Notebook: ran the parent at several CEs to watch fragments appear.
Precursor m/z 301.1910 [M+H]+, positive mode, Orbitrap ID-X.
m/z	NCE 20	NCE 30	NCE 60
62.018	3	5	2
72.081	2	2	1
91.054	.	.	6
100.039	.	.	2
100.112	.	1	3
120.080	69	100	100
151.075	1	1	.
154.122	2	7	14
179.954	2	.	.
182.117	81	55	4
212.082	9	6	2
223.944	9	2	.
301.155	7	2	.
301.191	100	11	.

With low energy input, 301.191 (C18H25N2O2+) is the prominent product ion; with high energy input, 120.080 (C8H10N+) is.
- Assign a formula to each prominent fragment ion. 182.117 C10H16NO2+, 154.122 C9H16NO+, 120.080 C8H10N+
- Identify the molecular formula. C18H24N2O2
- What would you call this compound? 4-(azepan-1-ylcarbonyl)-1-(2-methylphenyl)pyrrolidin-2-one
- Identify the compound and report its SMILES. Cc1ccccc1N1CC(C(=O)N2CCCCCC2)CC1=O
